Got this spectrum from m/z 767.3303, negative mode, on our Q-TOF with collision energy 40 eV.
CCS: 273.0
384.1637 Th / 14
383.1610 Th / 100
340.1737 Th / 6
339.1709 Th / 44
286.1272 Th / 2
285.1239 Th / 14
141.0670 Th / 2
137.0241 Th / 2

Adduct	[2M-H]-
Neutral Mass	384.1685
Formula	C21H24N2O5
Fragments	383.1610 C21H23N2O5-; 339.1709 C20H23N2O3-
Smiles	Cc1oc(CN(C)C(=O)C2CC(=O)N(CCc3ccccc3)C2)cc1C(=O)O
